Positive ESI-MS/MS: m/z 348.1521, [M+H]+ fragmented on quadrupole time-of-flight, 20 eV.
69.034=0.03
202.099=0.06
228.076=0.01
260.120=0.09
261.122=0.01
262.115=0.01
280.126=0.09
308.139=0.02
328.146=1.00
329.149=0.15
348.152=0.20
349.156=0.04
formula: C18H19F2N3O2
fragments: 328.146 C18H19FN3O2+, 280.126 C14H16F2N3O+, 69.034 C4H5O+
smiles: O=C(CC1CCCC1(F)F)Nc1cccc(-c2noc(C3CC3)n2)c1
